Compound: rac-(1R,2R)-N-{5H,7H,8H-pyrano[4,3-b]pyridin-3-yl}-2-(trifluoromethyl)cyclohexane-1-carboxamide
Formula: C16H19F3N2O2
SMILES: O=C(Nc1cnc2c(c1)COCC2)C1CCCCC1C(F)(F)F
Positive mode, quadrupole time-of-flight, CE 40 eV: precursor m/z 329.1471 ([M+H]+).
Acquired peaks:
329.1478	100
299.1371	54
151.0873	32
121.0766	13
152.0714	9
122.0609	5
309.1412	5
131.0676	5
279.1313	3
